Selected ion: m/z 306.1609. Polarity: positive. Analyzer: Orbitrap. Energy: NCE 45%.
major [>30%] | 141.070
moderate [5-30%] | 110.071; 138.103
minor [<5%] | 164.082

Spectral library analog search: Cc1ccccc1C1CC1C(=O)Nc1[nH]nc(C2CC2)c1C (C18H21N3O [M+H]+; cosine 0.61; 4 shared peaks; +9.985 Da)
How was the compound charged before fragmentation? [M+H]+
Exact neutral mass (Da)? 305.1528
Which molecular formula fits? C19H19N3O
Which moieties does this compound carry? amide, benzene ring, pyrazole
Structure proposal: O=C(Cc1ccc2ccccc2c1)Nc1cc(C2CCC2)[nH]n1
Record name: CDK5 inhibitor 20-223
